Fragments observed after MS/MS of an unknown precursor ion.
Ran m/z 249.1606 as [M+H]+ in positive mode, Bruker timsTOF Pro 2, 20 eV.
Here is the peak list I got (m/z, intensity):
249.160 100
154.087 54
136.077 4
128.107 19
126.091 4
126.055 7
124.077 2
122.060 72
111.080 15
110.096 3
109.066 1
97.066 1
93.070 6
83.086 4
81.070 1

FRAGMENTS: 154.087 C8H12NO2+, 128.107 C7H14NO+, 126.055 C6H8NO2+, 122.060 C7H8NO+, 111.080 C7H11O+
FORMULA: C14H20N2O2
RDBE: 6
NAME: 7-(3,5-dimethyl-1H-pyrrole-2-carbonyl)-2-oxa-7-azaspiro[4.4]nonane
SMILES: Cc1cc(C)c(C(=O)N2CCC3(CCOC3)C2)[nH]1
